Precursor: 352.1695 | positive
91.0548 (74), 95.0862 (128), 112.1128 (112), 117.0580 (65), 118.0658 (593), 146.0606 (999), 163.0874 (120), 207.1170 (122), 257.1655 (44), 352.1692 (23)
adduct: [M+H]+
candidate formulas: C15H19F2N7O (+0.9 ppm), C17H25N3O3S (+1.6 ppm), C20H21F4N (+3.4 ppm), C22H22FNO2 (-3.5 ppm); 49 CHNOPSFCl formulas within 10 ppm
formula: C17H25N3O3S
fragments: 163.0874 C9H11N2O+; 146.0606 C9H8NO+; 118.0658 C8H8N+; 112.1128 C7H14N+; 95.0862 C7H11+
groups: amide; sulfonamide; pyridine
smiles: CS(=O)(=O)NC1CCCCC1CNC(=O)C1CC1c1cccnc1
instrument: Bruker timsTOF Pro 2
collision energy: 40 eV
ccs: 182.0
